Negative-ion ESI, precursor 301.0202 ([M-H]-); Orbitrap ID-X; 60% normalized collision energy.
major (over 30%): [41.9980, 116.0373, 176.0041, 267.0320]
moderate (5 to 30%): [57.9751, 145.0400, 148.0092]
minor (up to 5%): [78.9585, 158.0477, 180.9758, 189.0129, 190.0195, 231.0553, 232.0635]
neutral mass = 302.0281
candidate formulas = C11H10O10 (+0.3 ppm), C12H9ClF2N2O3 (+1.7 ppm), C15H11ClN2OS (-1.9 ppm), C11H9F2N2O4P (+2.2 ppm), C16H12ClO2P (+3.7 ppm); 34 CHNOPSFCl formulas within 5 ppm
formula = C15H11ClN2OS
precursor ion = C15H10ClN2OS-
smiles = c1ccc2c(=O)nc(SCc3cccc(Cl)c3)[nH]c2c1
